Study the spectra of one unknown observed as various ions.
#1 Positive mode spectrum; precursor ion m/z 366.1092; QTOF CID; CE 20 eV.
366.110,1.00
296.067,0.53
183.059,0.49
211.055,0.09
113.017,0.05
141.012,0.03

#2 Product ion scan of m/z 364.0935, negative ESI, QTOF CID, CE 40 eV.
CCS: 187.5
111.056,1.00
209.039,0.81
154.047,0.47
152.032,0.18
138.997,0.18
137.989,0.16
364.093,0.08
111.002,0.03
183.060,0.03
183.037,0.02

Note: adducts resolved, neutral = 365.1019 from 366.1092 as [M+H]+, 365.1008 from 364.0935 as [M-H]-.
Q: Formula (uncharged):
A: C17H17F2N3O2S
Q: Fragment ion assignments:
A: from the [M+H]+ precursor, 296.067 C13H12F2N3OS+, 113.017 C4H5N2S+
Q: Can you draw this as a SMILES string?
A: CC(C)C(=O)Nc1nc(CC(=O)N2CCc3c(F)cc(F)cc32)cs1
Q: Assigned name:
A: N-{4-[2-(4,6-difluoro-2,3-dihydro-1H-indol-1-yl)-2-oxoethyl]-1,3-thiazol-2-yl}-2-methylpropanamide
